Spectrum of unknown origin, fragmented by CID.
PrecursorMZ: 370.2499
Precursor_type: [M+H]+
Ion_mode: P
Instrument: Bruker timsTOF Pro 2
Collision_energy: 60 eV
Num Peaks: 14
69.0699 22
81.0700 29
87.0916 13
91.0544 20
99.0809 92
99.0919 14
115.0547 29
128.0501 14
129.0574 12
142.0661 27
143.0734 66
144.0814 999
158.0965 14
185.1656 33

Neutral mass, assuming [M+H]+: 370.2499 - 1.0073 = 369.2426 Da.
Note: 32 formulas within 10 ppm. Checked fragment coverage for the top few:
C22H31N3O2 +2.7 ppm, 95%
C15H28FN9O +6.9 ppm, 96%
C17H29F2N7 -7.1 ppm, 87%
C27H31N -8.2 ppm, 85%
C18H27N9 +10.0 ppm, 86%
Tied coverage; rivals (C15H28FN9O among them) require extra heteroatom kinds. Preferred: C22H31N3O2, +2.7 ppm, RDBE 9.
Sub-formulas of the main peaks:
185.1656 C10H21N2O+, loss of C12H11NO
144.0814 C10H10N+, loss of C12H22N2O2
143.0734 C10H9N+, loss of C12H23N2O2
99.0809 C6H11O+, loss of C16H21N3O
Annotated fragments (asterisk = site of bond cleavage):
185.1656 *N1CCN(CC2CCOCC2)CC1
144.0814 *Cc1c[nH]c2ccc(C)cc12
143.0734 *Cc1c[nH]c2ccc(C)cc12
99.0809 *CC1CCOCC1
Solution: 3-(5-methyl-1H-indol-3-yl)-1-{4-[(oxan-4-yl)methyl]piperazin-1-yl}propan-1-one (C22H31N3O2), SMILES Cc1ccc2[nH]cc(CCC(=O)N3CCN(CC4CCOCC4)CC3)c2c1.
